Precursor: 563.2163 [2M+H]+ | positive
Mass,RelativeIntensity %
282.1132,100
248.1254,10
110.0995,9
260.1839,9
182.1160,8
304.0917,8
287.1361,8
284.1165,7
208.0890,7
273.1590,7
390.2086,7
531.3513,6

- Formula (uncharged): C17H15NO3
- Fragmentation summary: 282.1132 C17H16NO3+, 208.0890 C15H12O+
- 2D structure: O=C(O)c1ccc2c(c1)CN(C(=O)c1ccccc1)CC2
- Compound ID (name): 2-benzoyl-1,2,3,4-tetrahydroisoquinoline-7-carboxylic acid
- MS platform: Bruker timsTOF Pro 2
- CE: stepped 20/40/60 eV
- CCS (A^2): 231.3
